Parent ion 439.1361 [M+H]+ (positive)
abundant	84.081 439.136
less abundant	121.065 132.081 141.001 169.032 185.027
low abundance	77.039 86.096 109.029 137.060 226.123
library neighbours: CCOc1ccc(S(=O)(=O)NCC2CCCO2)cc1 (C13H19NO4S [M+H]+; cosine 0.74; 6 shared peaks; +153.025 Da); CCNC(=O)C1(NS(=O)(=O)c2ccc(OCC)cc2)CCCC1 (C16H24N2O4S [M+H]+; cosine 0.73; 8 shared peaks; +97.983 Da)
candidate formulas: C20H18N6O6 (+0.1 ppm), C13H23F4N4O6P (-0.7 ppm), C20H26N2O5S2 (+1.2 ppm); 266 CHNOPSFCl formulas within 10 ppm
formula: C20H26N2O5S2
fragments: 185.027 C8H9O3S+; 169.032 C8H9O2S+; 141.001 C6H5O2S+; 121.065 C8H9O+; 84.081 C5H10N+; 77.039 C6H5+
diagnostic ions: 84.081 = tetrahydropyridinium (piperidine type), 77.039 = phenyl
smiles: CCOc1ccc(S(=O)(=O)Nc2cc(S(=O)(=O)N3CCCCC3)ccc2C)cc1
instrument: Bruker timsTOF Pro 2
collision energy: 20/40/60 eV combined
ccs: 201.9
